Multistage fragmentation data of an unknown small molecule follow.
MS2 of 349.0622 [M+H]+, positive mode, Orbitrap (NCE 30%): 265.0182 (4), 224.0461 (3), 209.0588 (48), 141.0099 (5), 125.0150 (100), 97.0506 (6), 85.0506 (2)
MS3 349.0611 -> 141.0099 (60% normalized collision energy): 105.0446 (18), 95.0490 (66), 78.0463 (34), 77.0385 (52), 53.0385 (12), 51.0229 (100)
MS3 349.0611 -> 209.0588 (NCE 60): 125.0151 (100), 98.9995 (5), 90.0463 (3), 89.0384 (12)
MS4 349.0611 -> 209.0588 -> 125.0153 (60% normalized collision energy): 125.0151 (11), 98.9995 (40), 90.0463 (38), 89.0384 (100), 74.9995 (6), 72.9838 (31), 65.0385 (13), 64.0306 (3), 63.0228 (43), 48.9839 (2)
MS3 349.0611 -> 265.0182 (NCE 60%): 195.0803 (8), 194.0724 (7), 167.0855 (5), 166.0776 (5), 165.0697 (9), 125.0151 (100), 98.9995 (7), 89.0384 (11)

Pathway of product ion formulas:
C16H15Cl2N4O+ -(C9H9ClN4)-> C7H6ClO+
C16H15Cl2N4O+ -(C7H5ClO)-> C9H10ClN4+ -(C2H4N4)-> C7H6Cl+
C16H15Cl2N4O+ -(C2H4N4)-> C14H11Cl2O+
Question: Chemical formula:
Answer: C16H14Cl2N4O
Question: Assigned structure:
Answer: n1cn[nH]c1NCc1cc(Cl)ccc1OCc1ccccc1Cl
